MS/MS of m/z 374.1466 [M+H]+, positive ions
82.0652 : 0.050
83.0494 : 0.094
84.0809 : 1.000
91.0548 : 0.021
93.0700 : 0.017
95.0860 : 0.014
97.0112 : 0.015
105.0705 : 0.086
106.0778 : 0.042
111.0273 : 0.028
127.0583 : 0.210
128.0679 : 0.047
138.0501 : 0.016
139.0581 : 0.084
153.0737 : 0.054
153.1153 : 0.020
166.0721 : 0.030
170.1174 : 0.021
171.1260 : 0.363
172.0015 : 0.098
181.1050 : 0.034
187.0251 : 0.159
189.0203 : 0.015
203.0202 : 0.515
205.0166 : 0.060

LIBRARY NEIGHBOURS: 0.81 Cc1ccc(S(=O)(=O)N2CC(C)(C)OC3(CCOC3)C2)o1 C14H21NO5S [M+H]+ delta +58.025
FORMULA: C17H27NO4S2
PRECURSOR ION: C17H28NO4S2+
SMILES: C1OCCC12CN(S(=O)(=O)c1ccc(C(C)(C)C)s1)CC(C)(C)O2
INSTRUMENT: Bruker timsTOF Pro 2
COLLISION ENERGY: 40 eV
CCS: 184.7
